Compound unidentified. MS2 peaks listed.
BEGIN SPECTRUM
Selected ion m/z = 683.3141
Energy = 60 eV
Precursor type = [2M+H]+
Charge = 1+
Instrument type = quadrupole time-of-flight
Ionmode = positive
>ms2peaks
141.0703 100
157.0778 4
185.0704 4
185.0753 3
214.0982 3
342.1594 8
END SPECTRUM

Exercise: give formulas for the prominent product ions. 342.1594 C22H20N3O+; 185.0704 C11H9N2O+; 157.0778 C10H9N2+; 141.0703 C11H9+. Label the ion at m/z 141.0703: C11H9+. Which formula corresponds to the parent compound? C22H19N3O. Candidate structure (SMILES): O=C(Cc1ccc(-n2cccn2)cc1)NCc1ccc2ccccc2c1. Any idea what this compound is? N-[(naphthalen-2-yl)methyl]-2-[4-(1H-pyrazol-1-yl)phenyl]acetamide.
